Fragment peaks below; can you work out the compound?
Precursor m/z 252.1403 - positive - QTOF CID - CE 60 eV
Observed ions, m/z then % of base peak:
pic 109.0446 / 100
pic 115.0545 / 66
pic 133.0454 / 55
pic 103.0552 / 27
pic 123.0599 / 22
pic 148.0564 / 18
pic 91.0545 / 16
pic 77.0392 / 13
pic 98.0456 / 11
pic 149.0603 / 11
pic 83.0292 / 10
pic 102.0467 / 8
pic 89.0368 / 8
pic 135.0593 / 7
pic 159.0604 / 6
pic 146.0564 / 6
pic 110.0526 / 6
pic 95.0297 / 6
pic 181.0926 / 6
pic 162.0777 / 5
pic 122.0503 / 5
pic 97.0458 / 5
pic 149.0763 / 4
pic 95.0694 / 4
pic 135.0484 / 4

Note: [M+H-CH3OH]+ assumed; M = 252.1403 + 31.0189 = 283.1592 Da.
17 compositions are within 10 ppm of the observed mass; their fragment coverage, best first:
C15H22FNO3 +3.1 ppm, 88%
C8H19F2N7O2 +8.5 ppm, 58%
C9H23FN5O2P +6.7 ppm, 54%
C8H22FN7OS +0.6 ppm, 37%
C15H25NO2S -4.8 ppm, 32%
Chosen: C15H22FNO3. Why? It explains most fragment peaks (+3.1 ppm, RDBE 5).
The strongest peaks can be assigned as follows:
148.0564 C9H7FN+, loss of C5H12O2
135.0593 C9H8F+, loss of C5H11NO2
133.0454 C9H6F+, loss of C5H13NO2
123.0599 C8H8F+, loss of C6H11NO2
115.0545 C9H7+, loss of C5H12FNO2
109.0446 C7H6F+, loss of C7H13NO2; fluorobenzyl
102.0467 C8H6+, loss of C6H13FNO2
91.0545 C7H7+, loss of C7H12FNO2; benzyl/tropylium
89.0368 C7H5+, loss of C7H14FNO2
It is 4-(2,2-dimethoxyethyl)-2-(4-fluoro-3-methylphenyl)morpholine, C15H22FNO3; SMILES string c1(F)ccc(C2CN(CC(OC)OC)CCO2)cc1C.
